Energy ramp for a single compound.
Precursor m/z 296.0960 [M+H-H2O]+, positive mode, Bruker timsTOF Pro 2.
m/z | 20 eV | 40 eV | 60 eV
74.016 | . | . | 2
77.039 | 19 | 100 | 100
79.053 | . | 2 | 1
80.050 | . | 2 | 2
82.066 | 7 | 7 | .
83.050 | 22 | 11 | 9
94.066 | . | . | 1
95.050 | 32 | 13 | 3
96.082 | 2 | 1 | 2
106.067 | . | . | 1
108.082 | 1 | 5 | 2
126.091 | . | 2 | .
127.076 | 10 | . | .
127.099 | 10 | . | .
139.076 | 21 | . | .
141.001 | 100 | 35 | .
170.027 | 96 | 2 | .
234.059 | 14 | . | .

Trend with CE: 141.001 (C6H5O2S+) dominant early, 77.039 (C6H5+) dominant late.
FRAGMENTS: 234.059 C12H12NO2S+, 170.027 C7H8NO2S+, 141.001 C6H5O2S+, 139.076 C8H11O2+, 95.050 C6H7O+, 83.050 C5H7O+, 77.039 C6H5+
FORMULA: C14H19NO5S
SMILES: c1cccc(S(=O)(=O)NCC(C(=O)O)C2CCOCC2)c1
